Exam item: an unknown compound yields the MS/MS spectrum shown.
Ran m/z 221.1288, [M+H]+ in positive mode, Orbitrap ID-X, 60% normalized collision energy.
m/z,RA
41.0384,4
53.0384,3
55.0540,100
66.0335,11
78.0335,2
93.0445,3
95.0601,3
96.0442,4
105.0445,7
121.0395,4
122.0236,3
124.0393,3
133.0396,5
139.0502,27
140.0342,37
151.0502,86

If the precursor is [M+H]+, then M = 221.1288 - 1.0073 = 220.1215 Da.
2 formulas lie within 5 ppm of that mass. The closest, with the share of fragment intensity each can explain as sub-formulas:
C12H16N2O2 +1.6 ppm, 88%
C9H17FN2O3 -3.6 ppm, 35%
Going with C12H16N2O2 here - most fragments fit it, +1.6 ppm off, RDBE 6.
Which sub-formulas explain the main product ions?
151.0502 C7H7N2O2+, loss of C5H10
139.0502 C6H7N2O2+, loss of C6H10
133.0396 C7H5N2O+, loss of C5H12O
121.0395 C6H5N2O+, loss of C6H12O
105.0445 C6H5N2+, loss of C6H12O2
96.0442 C5H6NO+, loss of C7H11NO
55.0540 C4H7+, loss of C8H10N2O2
Proposed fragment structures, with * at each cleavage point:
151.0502 *CN(*)c1cc(C(=O)O)ccn1
139.0502 *N(*)c1cc(C(=O)O)ccn1
Annotation: CC1CCCCN1c1cc(C(=O)O)ccn1, C12H16N2O2
